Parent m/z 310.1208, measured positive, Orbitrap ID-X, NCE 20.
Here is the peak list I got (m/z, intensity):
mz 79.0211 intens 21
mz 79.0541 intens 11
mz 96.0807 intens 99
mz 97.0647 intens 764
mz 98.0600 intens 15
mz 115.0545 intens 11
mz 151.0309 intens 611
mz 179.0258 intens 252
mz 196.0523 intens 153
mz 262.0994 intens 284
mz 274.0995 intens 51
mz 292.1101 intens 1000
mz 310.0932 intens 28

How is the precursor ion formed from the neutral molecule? [M+H]+. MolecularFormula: C16H20ClNO3. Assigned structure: O=C(NCC1(O)CCOCC1)C1(c2ccc(Cl)cc2)CC1.
